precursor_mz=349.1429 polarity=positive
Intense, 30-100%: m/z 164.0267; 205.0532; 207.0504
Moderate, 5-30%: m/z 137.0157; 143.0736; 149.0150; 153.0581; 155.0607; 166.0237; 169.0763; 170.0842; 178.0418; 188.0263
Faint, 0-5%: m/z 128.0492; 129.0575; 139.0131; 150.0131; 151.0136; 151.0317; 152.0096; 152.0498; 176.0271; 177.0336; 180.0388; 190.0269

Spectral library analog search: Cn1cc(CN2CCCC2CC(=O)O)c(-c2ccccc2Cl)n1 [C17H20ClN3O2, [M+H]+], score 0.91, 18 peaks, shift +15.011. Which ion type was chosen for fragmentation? [M+H]+. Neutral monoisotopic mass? 348.1353. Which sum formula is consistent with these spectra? C17H21ClN4O2. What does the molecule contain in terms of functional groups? amide, tertiary amine, benzene ring, morpholine, pyrazole, aryl chloride. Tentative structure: CC1CN(Cc2cn(C)nc2-c2ccccc2Cl)CC(C(N)=O)O1. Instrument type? Bruker timsTOF Pro 2. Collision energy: 40 eV. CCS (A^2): 177.3.
